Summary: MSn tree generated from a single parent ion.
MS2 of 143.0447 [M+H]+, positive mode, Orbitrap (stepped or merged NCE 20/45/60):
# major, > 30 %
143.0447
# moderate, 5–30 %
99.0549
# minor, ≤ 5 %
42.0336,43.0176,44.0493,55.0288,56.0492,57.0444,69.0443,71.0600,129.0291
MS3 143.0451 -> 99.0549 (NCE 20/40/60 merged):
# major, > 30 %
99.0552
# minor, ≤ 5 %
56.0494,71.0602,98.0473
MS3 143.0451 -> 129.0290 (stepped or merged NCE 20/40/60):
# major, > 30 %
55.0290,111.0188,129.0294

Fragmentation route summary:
C5H7N2O3+ -(CO2)-> C4H7N2O+
C5H7N2O3+ -(CH2)-> C4H5N2O3+
Formula: C5H6N2O3
Smiles: Cn1c(C(=O)O)c[nH]c1=O
Name: 3-Methyl-2-oxo-2,3-dihydro-1H-imidazole-4-carboxylic acid
